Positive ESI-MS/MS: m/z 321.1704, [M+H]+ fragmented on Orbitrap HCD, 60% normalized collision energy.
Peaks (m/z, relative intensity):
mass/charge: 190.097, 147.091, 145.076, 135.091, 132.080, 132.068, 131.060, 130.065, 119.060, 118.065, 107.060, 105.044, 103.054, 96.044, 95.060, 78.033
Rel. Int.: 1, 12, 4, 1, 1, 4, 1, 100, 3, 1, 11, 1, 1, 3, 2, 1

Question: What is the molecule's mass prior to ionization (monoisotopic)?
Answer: 320.1637
Question: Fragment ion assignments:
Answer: 147.091 C9H11N2+; 130.065 C9H8N+; 107.060 C6H7N2+
Question: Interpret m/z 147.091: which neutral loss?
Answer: C10H10N2O
Question: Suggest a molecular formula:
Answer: C19H20N4O
Question: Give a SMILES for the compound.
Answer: O=C(Cn1ccc2ccccc21)NC1CCN(c2ccccn2)C1
